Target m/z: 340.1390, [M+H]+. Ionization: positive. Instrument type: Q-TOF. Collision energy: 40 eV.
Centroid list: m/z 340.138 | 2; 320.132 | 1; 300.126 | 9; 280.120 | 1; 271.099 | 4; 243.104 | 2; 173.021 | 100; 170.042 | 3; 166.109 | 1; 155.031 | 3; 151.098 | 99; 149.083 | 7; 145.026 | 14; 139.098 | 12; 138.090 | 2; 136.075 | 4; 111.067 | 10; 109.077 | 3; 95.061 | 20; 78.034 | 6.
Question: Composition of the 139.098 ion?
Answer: C6H11N4+
Question: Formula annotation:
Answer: C15H16F3N5O
Question: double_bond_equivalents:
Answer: 9
Question: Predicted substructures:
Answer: amide, benzene ring, pyrrolidine, aryl fluoride
Question: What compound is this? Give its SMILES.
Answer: Cn1nc(C2CCCN2C(=O)c2ccc(F)c(C(F)F)c2)nc1N
